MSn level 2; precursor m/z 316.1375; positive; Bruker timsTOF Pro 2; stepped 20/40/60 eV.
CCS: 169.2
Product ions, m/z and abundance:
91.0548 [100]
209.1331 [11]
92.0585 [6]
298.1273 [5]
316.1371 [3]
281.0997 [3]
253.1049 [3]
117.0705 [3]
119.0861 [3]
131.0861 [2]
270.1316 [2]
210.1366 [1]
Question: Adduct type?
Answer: [M+H]+
Question: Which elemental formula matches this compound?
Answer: C18H21NO2S
Question: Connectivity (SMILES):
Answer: Cc1ccccc1CCNC(=O)CS(=O)Cc1ccccc1
